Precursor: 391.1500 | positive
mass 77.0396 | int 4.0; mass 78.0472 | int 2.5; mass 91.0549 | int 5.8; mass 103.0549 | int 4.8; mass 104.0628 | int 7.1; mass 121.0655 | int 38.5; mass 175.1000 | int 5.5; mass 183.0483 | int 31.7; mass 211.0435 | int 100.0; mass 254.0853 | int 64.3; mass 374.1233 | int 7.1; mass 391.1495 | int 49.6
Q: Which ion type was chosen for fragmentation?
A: [M+H]+
Q: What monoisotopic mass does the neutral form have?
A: 390.1413
Q: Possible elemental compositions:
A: C14H23ClN6O5 (+2.3 ppm), C20H23FN2O3S (+3.5 ppm), C15H28ClFO8 (-7.6 ppm); 137 CHNOPSFCl formulas within 10 ppm
Q: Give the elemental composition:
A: C20H23FN2O3S
Q: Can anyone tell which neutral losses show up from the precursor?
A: H3N (ammonia) to 374.1233
Q: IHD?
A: 10
Q: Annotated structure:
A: O=S(C)(=O)c1cc(C)c(C)c(C(=O)N2CCNCC2c2cccc(F)c2)c1
Q: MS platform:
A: Bruker timsTOF Pro 2
Q: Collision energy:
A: 20/40/60 eV combined
